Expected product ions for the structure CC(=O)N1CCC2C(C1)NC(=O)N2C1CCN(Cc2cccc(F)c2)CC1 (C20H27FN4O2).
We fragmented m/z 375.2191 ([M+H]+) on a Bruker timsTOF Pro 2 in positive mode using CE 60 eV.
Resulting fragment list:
ABUNDANT (>30%): 109.045 [C7H6F+] | LESS ABUNDANT (5-30%): 83.030,192.119 [C12H15FN+] | LOW ABUNDANCE (<5%): 125.071 [C6H9N2O+]
Collision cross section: 180.9
